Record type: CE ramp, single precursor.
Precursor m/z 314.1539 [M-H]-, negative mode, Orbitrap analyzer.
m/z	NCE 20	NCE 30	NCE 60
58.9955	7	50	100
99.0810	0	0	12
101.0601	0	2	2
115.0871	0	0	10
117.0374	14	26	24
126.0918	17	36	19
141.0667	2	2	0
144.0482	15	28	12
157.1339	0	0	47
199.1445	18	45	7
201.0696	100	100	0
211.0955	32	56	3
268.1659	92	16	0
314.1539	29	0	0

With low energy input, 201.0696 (C8H13N2O2S-) is the prominent product ion; with high energy input, 58.9955 (C2H3S-) is.
Assign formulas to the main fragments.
268.1659 C13H22N3O3-; 211.0955 C9H13N3O3-; 201.0696 C8H13N2O2S-; 199.1445 C10H19N2O2-; 157.1339 C8H17N2O-; 144.0482 C6H10NOS-; 126.0918 C7H12NO-; 99.0810 C6H11O-
What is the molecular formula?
C14H25N3O3S
SMILES:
CC(=O)NCCCNC(=O)C1CSCN1C(=O)C(C)(C)C
